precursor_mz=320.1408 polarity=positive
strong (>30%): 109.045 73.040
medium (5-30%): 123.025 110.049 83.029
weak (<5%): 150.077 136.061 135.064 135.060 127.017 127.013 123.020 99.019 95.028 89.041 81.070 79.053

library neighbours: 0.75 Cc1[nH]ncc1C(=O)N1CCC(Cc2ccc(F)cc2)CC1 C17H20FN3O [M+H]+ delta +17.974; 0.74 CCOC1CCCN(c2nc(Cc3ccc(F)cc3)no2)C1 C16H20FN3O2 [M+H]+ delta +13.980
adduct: [M+H-NH3]+
candidate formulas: C16H21FN4O3 (+0.9 ppm), C9H21FN10OS (-1.1 ppm), C13H26Cl2N6 (+1.4 ppm), C10H23F3N4O5 (-5.9 ppm), C11H19F3N8O (-9.9 ppm); 41 CHNOPSFCl formulas within 10 ppm
formula: C16H21FN4O3
precursor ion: C16H19FN3O3+
groups: amide; urea; benzene ring; aryl fluoride
smiles: NC(=O)C(NC(=O)NCC1(c2ccc(F)cc2)CCCC1)C(N)=O
name: 2-[({[1-(4-fluorophenyl)cyclopentyl]methyl}carbamoyl)amino]propanediamide
instrument: Bruker timsTOF Pro 2
collision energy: 40 eV
ccs: 170.2
